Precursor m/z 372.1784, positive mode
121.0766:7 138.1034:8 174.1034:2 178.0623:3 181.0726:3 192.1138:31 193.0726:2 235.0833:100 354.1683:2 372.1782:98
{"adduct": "[M+H]+", "formula": "C17H21N7O3", "precursor_ion": "C17H22N7O3+", "groups": "amide, pyrrolidine, imidazole, pyrazole, pyrimidine", "smiles": "O=c1n(C)c(=O)c2c(ncn2CCC(=O)N2CCCC2c2ccn[nH]2)n1C", "instrument": "Bruker timsTOF Pro 2", "collision_energy": "20 eV", "ccs": "185.4"}
